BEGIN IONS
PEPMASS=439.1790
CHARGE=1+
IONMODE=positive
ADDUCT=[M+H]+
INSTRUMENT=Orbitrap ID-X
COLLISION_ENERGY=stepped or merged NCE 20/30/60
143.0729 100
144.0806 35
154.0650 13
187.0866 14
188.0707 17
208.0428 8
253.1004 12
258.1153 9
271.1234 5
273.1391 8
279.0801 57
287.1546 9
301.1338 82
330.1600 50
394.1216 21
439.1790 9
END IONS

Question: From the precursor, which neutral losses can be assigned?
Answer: C2H7N (dimethylamine or ethylamine) to 394.1216
Question: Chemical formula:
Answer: C23H26N4O3S
Question: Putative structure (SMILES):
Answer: CCn1c(C(=O)NCCc2c[nH]c3ccccc23)cc2cc(S(=O)(=O)N(C)C)ccc21
Question: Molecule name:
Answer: 5-(DIMETHYLSULFAMOYL)-1-ETHYL-N-[2-(1H-INDOL-3-YL)ETHYL]-1H-INDOLE-2-CARBOXAMIDE
